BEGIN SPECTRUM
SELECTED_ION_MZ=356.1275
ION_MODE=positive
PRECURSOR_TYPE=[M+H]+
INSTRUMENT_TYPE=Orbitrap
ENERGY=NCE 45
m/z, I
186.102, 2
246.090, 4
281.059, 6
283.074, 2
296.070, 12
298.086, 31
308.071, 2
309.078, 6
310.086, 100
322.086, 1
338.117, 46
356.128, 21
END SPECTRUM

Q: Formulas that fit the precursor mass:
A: C9H20F3N3O8 (-0.1 ppm), C18H18ClN5O (+0.7 ppm), C16H23ClN3O2P (-4.0 ppm); 41 CHNOPSFCl formulas within 5 ppm
Q: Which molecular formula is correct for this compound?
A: C18H18ClN5O
Q: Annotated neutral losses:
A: H2O (water) to 338.117
Q: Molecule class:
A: Benzenoids > Benzene and substituted derivatives > Aniline and substituted anilines
Q: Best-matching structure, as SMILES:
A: OCCCNc1cc(-c2ccnc(Nc3cccc(Cl)c3)n2)ccn1
